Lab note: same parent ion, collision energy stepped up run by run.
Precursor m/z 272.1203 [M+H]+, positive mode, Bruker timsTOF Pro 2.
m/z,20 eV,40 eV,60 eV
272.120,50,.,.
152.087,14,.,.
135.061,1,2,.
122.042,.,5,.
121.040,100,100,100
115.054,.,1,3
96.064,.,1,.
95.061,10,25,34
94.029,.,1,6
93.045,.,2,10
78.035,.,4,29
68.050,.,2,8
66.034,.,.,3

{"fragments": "152.087 C9H11FN+; 121.040 C6H5N2O+; 95.061 C5H7N2+", "formula": "C15H14FN3O", "smiles": "O=C(Nc1cccnc1)NC1(c2cccc(F)c2)CC1", "name": "3-[1-(3-fluorophenyl)cyclopropyl]-1-(pyridin-3-yl)urea"}
